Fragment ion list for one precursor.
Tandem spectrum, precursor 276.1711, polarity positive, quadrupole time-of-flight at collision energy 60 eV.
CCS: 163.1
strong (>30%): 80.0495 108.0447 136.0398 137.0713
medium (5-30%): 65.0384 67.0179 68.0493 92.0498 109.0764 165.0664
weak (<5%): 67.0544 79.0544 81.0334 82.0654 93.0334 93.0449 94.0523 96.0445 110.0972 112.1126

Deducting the [M+H]+ adduct from the precursor gives 276.1711 - 1.0073 = 275.1638 Da.
Even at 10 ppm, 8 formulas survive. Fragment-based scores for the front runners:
C8H21N9S -0.9 ppm, 34%
C15H21N3O2 +1.6 ppm, 92%
C12H22FN3O3 -2.5 ppm, 38%
C8H18FN9O +7.2 ppm, 71%
Consensus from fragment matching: C15H21N3O2 (+1.6 ppm error, RDBE 7).
Formulas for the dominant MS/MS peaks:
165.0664 C8H9N2O2+, loss of C7H13N
137.0713 C7H9N2O+, loss of C8H13NO
136.0398 C7H6NO2+, loss of C8H16N2
108.0447 C6H6NO+, loss of C9H16N2O
80.0495 C5H6N+, loss of C10H16N2O2
Confirmed: Cc1nn(C)c(=O)c(C(=O)N2CC3CCCC3C2)c1C (C15H21N3O2).
